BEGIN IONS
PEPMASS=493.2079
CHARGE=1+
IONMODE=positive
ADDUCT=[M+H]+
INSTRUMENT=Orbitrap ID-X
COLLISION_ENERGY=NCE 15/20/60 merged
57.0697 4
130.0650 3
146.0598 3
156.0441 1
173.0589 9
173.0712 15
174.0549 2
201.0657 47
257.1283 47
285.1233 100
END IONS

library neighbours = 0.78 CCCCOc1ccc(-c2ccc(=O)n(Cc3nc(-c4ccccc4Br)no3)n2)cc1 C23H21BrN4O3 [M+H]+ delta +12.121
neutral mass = 492.2009
formula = C26H28N4O6
diagnostic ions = 57.0697 = butyl cation
smiles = CCCCOc1ccc(-c2ccc(=O)n(Cc3nc(-c4cc(OC)c(OC)c(OC)c4)no3)n2)cc1
name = 6-(4-BUTOXYPHENYL)-2-{[3-(3,4,5-TRIMETHOXYPHENYL)-1,2,4-OXADIAZOL-5-YL]METHYL}-2,3-DIHYDROPYRIDAZIN-3-ONE
